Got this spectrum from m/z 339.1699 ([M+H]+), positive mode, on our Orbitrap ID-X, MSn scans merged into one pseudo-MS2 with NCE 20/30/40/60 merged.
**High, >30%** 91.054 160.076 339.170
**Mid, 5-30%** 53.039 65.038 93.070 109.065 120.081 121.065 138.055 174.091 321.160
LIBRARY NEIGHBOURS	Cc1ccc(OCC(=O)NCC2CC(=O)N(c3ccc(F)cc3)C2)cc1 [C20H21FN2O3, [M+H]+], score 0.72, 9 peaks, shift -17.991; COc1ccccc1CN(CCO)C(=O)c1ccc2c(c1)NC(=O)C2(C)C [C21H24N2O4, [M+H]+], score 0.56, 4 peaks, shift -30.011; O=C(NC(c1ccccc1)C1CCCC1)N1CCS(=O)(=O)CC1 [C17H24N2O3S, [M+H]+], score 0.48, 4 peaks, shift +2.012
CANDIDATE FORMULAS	C17H26ClF3O (+0.6 ppm), C12H26N4O5S (+0.7 ppm), C12H23F5N2O3 (-0.8 ppm), C20H22N2O3 (-1.2 ppm), C13H28ClN4O2P (-3.6 ppm); 22 CHNOPSFCl formulas within 5 ppm
FORMULA	C20H22N2O3
FRAGMENTS	160.076 C10H10NO+; 138.055 C7H8NO2+; 91.054 C7H7+
RDBE	11
SMILES	c1cccc(C)c1OCC(=O)NCC1CC(=O)N(c2ccccc2)C1
